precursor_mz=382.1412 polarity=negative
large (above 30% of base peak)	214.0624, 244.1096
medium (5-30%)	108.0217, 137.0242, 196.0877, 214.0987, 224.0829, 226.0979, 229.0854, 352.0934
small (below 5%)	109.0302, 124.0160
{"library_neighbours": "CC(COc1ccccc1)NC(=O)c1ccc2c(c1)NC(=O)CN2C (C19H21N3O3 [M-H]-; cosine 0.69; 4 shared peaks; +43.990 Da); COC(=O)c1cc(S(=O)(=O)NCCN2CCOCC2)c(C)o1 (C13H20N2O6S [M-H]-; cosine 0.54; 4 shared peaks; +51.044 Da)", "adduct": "[M-H]-", "candidate_formulas": "C20H21N3O5 (+0.9 ppm), C17H22FN3O6 (-2.1 ppm), C19H26ClNO5 (-3.8 ppm), C14H19F2N9S (+8.5 ppm); 101 CHNOPSFCl formulas within 10 ppm", "formula": "C20H21N3O5", "fragments": "244.1096 C13H14N3O2-, 214.0987 C12H12N3O-, 214.0624 C11H8N3O2-", "smiles": "CC1C(=O)Nc2cc(C(=O)NCCOc3ccc4c(c3)OCO4)ccc2N1C", "instrument": "Bruker timsTOF Pro 2", "collision_energy": "40 eV", "ccs": "186.4"}
